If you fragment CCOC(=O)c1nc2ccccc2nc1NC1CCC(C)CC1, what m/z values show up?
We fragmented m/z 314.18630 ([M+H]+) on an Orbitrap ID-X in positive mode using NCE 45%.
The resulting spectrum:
"Mass","int [%]"
"144.05562","100"
"146.07123","87"
"55.05425","61"
"218.09267","51"
"190.06119","45"
"162.06619","30"
"242.16545","18"
"97.10112","16"
